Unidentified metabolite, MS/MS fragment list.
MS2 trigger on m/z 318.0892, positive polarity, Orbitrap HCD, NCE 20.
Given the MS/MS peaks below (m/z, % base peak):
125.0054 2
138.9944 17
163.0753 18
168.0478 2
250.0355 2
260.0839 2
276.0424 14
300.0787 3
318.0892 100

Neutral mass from [M+H]+: 318.0892 - 1.0073 = 317.0819 Da.
Mass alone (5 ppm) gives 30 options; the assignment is C17H16ClNO3, error +0.2 ppm, RDBE 10.
Interpreting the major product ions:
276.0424 C14H11ClNO3+, loss of propene (C3H6)
163.0753 C10H11O2+, loss of C7H6ClNO
138.9944 C7H4ClO+, loss of C10H13NO2
Annotation: CCCc1cc2c(cc1NC(=O)c1ccccc1Cl)OCO2, C17H16ClNO3
